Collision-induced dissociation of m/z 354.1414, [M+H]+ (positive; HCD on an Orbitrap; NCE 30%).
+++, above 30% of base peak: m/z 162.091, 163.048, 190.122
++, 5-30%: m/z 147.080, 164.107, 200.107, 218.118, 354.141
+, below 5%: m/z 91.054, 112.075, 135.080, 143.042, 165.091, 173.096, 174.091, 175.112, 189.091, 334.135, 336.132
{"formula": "C17H18F3N3O2", "smiles": "COc1cccc2c1CN(C(=O)C(C)n1ccc(C(F)(F)F)n1)CC2"}
